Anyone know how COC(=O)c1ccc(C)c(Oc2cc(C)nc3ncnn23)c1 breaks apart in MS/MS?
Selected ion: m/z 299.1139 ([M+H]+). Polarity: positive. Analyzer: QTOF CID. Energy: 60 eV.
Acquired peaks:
# > 30 %
121.066	109.052	105.035	91.055	89.040	78.048	77.040
# 5–30 %
144.045	134.037	133.029	117.058	116.050
